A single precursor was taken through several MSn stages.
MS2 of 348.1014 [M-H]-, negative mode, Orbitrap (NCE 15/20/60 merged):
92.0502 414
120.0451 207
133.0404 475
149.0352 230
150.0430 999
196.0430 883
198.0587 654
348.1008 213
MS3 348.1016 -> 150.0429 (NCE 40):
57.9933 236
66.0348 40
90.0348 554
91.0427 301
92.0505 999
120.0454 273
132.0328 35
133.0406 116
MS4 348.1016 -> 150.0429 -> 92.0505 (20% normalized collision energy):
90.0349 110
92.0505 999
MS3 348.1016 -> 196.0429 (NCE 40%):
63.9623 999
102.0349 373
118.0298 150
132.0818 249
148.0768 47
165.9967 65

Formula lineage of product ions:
C16H18N3O4S- -(C9H12NO2S)-> C7H6N2O2- -(CNO2)-> C6H6N-
C16H18N3O4S- -(C7H8N2O2)-> C9H10NO2S-
formula	C16H19N3O4S
class	Benzenoids > Benzene and substituted derivatives > Benzenesulfonamides
smiles	CN(C)Cc1ccc(S(=O)(=O)n2ccc(C=CC(=O)NO)c2)cc1
name	Resminostat
